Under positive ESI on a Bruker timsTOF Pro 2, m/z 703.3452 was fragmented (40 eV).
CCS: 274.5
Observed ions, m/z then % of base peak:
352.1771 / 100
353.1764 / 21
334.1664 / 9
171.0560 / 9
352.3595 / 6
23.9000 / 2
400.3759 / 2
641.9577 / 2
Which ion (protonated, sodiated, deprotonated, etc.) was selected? [2M+H]+
Which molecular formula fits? C19H21N5O2
What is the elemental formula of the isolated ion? C38H43N10O4+
Which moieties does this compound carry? amide, alcohol, benzene ring, pyrazole
Structure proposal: O=C(NC1CC(Cn2cccn2)CC1O)c1cccc(-c2ccn[nH]2)c1
Compound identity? rac-N-[(1R,2R)-2-hydroxy-4-[(1H-pyrazol-1-yl)methyl]cyclopentyl]-3-(1H-pyrazol-3-yl)benzamide
